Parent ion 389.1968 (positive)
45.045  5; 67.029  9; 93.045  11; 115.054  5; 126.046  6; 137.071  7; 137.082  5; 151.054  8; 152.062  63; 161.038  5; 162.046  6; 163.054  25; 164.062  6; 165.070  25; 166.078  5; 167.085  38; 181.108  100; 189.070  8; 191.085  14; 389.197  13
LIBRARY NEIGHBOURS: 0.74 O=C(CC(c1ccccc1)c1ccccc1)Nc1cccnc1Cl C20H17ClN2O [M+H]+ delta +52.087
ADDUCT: [M+H]+
FORMULA: C23H24N4O2
FRAGMENTS: 181.108 C8H13N4O+, 167.085 C13H11+, 165.070 C13H9+
RDBE: 14
SMILES: O=C(CC(c1ccccc1)c1ccccc1)Nc1cc(N2CCOCC2)ncn1
INSTRUMENT: Orbitrap ID-X, MSn scans merged into one pseudo-MS2
COLLISION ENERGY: merged NCE 20/40/45/60
